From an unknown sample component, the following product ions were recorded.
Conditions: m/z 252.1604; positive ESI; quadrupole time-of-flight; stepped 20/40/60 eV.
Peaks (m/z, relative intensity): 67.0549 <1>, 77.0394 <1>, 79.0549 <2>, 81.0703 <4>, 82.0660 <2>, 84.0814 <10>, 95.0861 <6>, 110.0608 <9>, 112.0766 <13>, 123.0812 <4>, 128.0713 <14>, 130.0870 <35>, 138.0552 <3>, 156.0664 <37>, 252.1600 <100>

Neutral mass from [M+H]+: 252.1604 - 1.0073 = 251.1531 Da.
8 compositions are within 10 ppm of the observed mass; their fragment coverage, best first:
C14H21NO3 +3.9 ppm, 98%
C8H22N5O2P +8.0 ppm, 63%
C12H23F2NS +4.8 ppm, 43%
C11H22FNO4 -0.6 ppm, 31%
C11H25NO3S -9.5 ppm, 31%
Note: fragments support C14H21NO3 best. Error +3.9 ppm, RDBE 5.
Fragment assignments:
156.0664 C7H10NO3+, loss of C7H12
130.0870 C6H12NO2+, loss of C8H10O
128.0713 C6H10NO2+, loss of C8H12O
112.0766 C6H10NO+, loss of C8H12O2
110.0608 C6H8NO+, loss of C8H14O2
95.0861 C7H11+, loss of C7H11NO3
84.0814 C5H10N+, loss of C9H12O3; tetrahydropyridinium (piperidine type)
Our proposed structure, O=C(O)C1CCN(C(=O)CC2=CCCCC2)CC1, matches the formula C14H21NO3.
